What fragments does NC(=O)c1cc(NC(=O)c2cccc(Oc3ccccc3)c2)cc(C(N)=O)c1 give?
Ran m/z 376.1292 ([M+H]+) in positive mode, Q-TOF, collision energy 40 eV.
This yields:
197.0604:100[C13H9O2+] 141.0702:31[C11H9+] 270.0916:21[C19H12NO+] 359.1030:14[C21H15N2O4+] 169.0649:13[C12H9O+] 286.0869:8[C19H12NO2+] 288.1020:8[C19H14NO2+] 296.0723:7[C20H10NO2+] 242.0968:7[C18H12N+] 314.0815:6[C20H12NO3+] 260.1073:6[C18H14NO+] 195.0676:4 252.0809:4[C19H10N+] 268.0756:3[C19H10NO+] 316.0976:3[C20H14NO3+] 189.0295:3[C9H5N2O3+]
